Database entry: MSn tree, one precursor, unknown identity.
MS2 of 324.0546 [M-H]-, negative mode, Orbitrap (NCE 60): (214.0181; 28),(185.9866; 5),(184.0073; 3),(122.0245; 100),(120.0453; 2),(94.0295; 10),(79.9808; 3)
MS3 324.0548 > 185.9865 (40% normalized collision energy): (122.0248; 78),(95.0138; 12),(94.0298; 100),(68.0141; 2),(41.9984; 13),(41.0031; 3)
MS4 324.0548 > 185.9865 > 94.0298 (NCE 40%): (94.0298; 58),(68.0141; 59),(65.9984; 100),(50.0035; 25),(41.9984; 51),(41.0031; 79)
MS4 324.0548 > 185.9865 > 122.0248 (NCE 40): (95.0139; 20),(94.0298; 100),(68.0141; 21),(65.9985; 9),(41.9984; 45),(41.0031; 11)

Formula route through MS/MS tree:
C14H14NO6S- -(C8H10O2)-> C6H4NO4S- -(CO3S)-> C5H4NO-
Question: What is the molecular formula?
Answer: C14H15NO6S
Question: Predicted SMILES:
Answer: O1CCOc2cc(S(=O)(=O)NC3C=CC(C(=O)O)C3)ccc21
